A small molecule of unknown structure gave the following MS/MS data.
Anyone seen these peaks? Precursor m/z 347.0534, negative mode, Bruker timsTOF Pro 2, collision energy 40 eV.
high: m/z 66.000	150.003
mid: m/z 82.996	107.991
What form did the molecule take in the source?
[M-H]-
Anyone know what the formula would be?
C16H16N2O3S2
Write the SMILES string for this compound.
Cc1cc(S(C)(=O)=O)ccc1NCc1ncc(-c2cccs2)o1
